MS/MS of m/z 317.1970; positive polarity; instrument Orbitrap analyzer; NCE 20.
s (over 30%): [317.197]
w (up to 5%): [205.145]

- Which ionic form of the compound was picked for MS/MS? [M+H]+
- Suggest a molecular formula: C17H24N4O2
- Looking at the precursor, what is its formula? C17H25N4O2+
- Identify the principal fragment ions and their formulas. 205.145 C11H17N4+
- What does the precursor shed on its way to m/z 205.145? C6H8O2
- Groups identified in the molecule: amide, pyrrolidine
- What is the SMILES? Cc1ccc(N2CC3CN(C(=O)C4CCOCC4)CC3C2)nn1
